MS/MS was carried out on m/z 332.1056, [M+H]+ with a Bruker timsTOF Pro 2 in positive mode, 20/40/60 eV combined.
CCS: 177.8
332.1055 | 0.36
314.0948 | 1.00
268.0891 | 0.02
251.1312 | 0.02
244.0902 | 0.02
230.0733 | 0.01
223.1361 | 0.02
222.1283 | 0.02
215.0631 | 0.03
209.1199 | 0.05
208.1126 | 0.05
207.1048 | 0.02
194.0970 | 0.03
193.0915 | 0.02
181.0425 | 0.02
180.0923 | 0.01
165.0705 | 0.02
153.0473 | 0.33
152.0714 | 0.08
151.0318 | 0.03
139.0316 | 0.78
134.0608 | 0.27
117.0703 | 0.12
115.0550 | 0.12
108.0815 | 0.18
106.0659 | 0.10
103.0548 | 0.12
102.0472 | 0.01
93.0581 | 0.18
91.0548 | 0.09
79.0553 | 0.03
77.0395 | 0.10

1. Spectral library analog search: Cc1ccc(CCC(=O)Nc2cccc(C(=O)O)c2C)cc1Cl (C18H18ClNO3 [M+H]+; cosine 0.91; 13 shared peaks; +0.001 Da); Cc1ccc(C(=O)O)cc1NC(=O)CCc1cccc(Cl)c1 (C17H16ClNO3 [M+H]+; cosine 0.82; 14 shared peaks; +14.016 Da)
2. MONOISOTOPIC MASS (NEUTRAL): 331.0975
3. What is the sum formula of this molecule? C18H18ClNO3
4. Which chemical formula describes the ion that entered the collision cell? C18H19ClNO3+
5. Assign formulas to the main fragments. 314.0948 C18H17ClNO2+, 153.0473 C9H10Cl+, 139.0316 C8H8Cl+
6. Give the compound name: 3-[3-(3-chloro-4-methylphenyl)propanamido]-4-methylbenzoic acid
7. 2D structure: Cc1ccc(CCC(=O)Nc2cc(C(=O)O)ccc2C)cc1Cl
